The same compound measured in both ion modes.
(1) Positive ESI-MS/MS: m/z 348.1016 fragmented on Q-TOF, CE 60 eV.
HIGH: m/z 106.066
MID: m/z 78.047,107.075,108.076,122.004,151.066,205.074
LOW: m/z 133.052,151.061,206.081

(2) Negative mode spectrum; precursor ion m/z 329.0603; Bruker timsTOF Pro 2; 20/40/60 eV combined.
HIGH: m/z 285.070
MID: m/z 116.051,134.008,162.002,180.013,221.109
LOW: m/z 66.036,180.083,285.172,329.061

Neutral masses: 330.0678 from 348.1016 as [M+NH4]+, 330.0676 from 329.0603 as [M-H]-.
Anyone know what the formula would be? C16H14N2O4S
Main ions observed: from the [M-H]- precursor, 285.070 C15H13N2O2S-, 180.013 C8H6NO2S-, 162.002 C8H4NOS-, 134.008 C7H4NS-, 116.051 C8H6N-
Suggested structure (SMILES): Cc1ccc(C#N)cc1S(=O)(=O)Nc1cccc(CC(=O)O)c1
